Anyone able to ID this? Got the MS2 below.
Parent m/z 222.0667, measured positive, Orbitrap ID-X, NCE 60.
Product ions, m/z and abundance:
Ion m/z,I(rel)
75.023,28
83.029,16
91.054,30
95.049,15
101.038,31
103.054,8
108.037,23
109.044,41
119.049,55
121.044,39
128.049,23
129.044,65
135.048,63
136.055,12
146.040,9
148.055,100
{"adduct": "[M+H]+", "neutral_mass": "221.0601", "precursor_ion": "C10H9FN3O2+", "formula": "C10H8FN3O2", "smiles": "Cc1cc(F)ccc1-n1cc(C(=O)O)nn1", "name": "1-(4-fluoro-2-methylphenyl)-1H-1,2,3-triazole-4-carboxylic acid"}
